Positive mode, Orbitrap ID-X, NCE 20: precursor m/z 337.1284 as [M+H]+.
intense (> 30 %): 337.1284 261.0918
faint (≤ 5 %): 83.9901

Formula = C18H16N4O3
Name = 4-[5-(2H-1,3-BENZODIOXOL-5-YL)-1,2,4-OXADIAZOL-3-YL]-2-(PYRROLIDIN-1-YL)PYRIDINE
Smiles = c1cc(-c2noc(-c3ccc4c(c3)OCO4)n2)cc(N2CCCC2)n1
